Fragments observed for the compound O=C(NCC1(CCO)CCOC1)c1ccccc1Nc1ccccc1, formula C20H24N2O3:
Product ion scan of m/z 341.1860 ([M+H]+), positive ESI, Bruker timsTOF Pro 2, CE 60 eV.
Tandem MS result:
166.0662 3
167.0736 65
178.0660 4
195.0691 18
196.0763 100
